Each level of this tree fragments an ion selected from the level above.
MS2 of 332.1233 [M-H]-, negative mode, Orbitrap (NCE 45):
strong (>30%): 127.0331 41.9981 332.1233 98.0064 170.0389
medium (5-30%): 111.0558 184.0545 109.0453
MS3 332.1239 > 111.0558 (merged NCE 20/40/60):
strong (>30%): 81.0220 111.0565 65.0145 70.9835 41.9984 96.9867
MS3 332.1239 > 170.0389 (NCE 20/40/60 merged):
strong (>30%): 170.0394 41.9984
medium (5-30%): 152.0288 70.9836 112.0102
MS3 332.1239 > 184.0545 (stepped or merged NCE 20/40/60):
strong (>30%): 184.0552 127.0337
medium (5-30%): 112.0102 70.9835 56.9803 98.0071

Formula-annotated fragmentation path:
C17H19FN3OS- -(C11H11F)-> C6H8N3OS-
C17H19FN3OS- -(C10H9F)-> C7H10N3OS-
Determine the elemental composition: C17H20FN3OS
Structure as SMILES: Cc1nsc(NC)c1C(=O)N1CCC(Cc2ccc(F)cc2)C1
